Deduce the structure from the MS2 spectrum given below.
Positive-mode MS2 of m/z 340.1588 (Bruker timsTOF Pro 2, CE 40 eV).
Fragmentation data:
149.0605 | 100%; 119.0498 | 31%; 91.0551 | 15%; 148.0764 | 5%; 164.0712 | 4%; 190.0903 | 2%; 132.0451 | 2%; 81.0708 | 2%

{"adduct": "[M+H]+", "formula": "C17H25NO4S", "smiles": "COC(=O)c1ccccc1CN(C)C1CCCCC1S(C)(=O)=O", "name": "methyl 2-{[(2-methanesulfonylcyclohexyl)(methyl)amino]methyl}benzoate"}
